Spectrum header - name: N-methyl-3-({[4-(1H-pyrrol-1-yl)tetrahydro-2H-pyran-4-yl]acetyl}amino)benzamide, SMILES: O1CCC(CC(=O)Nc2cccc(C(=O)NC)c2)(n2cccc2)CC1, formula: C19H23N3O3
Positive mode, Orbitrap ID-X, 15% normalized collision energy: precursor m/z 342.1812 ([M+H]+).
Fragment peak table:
68.0493 (I=5) (C4H6N+), 81.0697 (I=11) (C6H9+), 150.0912 (I=31) (C9H12NO+), 151.0865 (I=100) (C8H11N2O+), 177.0660 (I=13) (C9H9N2O2+), 192.1019 (I=29) (C11H14NO2+), 193.0971 (I=7) (C10H13N2O2+), 198.0913 (I=4) (C13H12NO+), 226.0864 (I=10) (C14H12NO2+), 244.0969 (I=6) (C14H14NO3+), 245.1286 (I=36) (C14H17N2O2+), 257.1285 (I=49) (C15H17N2O2+), 268.0974 (I=3) (C16H14NO3+), 275.1393 (I=86) (C15H19N2O3+), 311.1394 (I=8) (C18H19N2O3+), 342.1810 (I=45) (C19H24N3O3+)
